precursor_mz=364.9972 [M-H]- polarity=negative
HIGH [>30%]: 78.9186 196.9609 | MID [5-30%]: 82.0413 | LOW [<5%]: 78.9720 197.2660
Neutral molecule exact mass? 366.0038
Empirical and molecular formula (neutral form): C15H15BrN2O2S
What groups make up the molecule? amide, benzene ring, thiazole, aryl bromide
Top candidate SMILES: c1(CNC(=O)C2COc3ccc(Br)cc32)nc(C)c(C)s1
MS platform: Bruker timsTOF Pro 2
Energy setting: 40 eV
CCS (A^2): 191.1
